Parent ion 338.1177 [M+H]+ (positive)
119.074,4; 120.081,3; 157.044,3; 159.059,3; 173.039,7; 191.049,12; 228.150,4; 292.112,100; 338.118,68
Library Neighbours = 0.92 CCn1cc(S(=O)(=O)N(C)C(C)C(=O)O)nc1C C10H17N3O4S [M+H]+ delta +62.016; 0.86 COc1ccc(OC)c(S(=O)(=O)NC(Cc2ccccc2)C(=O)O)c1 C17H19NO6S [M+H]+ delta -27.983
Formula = C15H19N3O4S
Fragments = 292.112 C14H18N3O2S+, 120.081 C8H10N+, 119.074 C8H9N+
Smiles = CCn1cc(S(=O)(=O)NC(Cc2ccccc2)C(=O)O)nc1C
Instrument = Bruker timsTOF Pro 2
Collision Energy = 20 eV
Ccs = 177.5
